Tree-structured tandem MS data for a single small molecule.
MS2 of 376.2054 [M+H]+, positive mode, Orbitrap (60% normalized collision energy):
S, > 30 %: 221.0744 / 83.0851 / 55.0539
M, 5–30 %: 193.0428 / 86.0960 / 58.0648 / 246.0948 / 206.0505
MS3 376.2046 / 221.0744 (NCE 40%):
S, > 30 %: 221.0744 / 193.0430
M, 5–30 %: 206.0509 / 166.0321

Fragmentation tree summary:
C20H30N3O2S+, minus C9H17NO gives C11H13N2OS+
Molecular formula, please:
C20H29N3O2S
Annotated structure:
COc1ccc2sc(N(CCCN(C)C)C(=O)C3CCCCC3)nc2c1
